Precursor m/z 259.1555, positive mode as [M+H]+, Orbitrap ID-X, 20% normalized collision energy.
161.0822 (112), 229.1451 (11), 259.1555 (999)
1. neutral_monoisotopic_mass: 258.1481
2. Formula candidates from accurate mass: C6H20ClFN8 (-0.5 ppm), C14H18N4O (+0.6 ppm), C14H26S2 (+2.4 ppm); 4 CHNOPSFCl formulas within 5 ppm
3. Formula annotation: C14H18N4O
4. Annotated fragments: 161.0822 C8H9N4+
5. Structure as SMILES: Cc1nc(N2CCC3(CCO3)CC2)c2cc[nH]c2n1
